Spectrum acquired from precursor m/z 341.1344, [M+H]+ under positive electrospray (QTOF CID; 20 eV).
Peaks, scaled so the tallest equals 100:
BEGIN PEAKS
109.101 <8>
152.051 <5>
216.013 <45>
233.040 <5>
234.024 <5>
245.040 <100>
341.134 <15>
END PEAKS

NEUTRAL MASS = 340.1257
PRECURSOR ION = C16H22FN2O3S+
FRAGMENTS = 245.040 C9H10FN2O3S+, 216.013 C8H7FNO3S+, 109.101 C8H13+
FORMULA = C16H21FN2O3S
RDBE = 7
GROUPS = amide, sulfonamide, benzene ring, pyrrolidine, aryl fluoride
SMILES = c1cc(F)c(NC(C)=O)cc1S(=O)(=O)N1CCC2CCCCC21
